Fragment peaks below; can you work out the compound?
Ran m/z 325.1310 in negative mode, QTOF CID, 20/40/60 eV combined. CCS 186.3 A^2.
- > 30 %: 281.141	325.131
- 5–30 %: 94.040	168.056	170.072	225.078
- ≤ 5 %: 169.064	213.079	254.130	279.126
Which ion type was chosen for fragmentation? [M-H]-. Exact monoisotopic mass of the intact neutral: 326.1379. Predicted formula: C17H18N4O3. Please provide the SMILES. O=C(O)C1CCCN(C(=O)c2cccc(Nc3cnccn3)c2)C1. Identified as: 1-{3-[(pyrazin-2-yl)amino]benzoyl}piperidine-3-carboxylic acid.
